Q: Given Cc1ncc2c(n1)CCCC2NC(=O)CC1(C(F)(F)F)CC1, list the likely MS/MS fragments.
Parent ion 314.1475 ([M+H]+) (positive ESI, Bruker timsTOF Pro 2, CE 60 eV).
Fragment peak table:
- large [> 30 %]: 77.039 79.055 106.066 145.077 147.093
- medium [5–30 %]: 118.066 132.069
- small [≤ 5 %]: 80.050 104.050 120.081 121.076 123.092 128.050 131.061 162.104 164.119
